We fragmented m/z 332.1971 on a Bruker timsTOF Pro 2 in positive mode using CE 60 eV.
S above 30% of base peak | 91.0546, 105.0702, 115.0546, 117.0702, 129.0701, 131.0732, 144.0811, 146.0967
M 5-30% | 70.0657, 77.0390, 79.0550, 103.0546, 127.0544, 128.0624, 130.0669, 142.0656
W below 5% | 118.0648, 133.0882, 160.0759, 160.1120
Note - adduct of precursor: [M+H]+
Candidate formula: C18H25N3O3
Assign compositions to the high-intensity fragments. 146.0967 C10H12N+, 144.0811 C10H10N+, 131.0732 C9H9N+, 129.0701 C10H9+, 117.0702 C9H9+, 115.0546 C9H7+, 105.0702 C8H9+, 91.0546 C7H7+
Which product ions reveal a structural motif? 91.0546 = benzyl/tropylium
Structural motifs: amide; imide; tertiary amine; urea; benzene ring; morpholine
Resolved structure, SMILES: CC1COC(c2ccccc2)C(C)N1CC(=O)NC(=O)NC1CC1
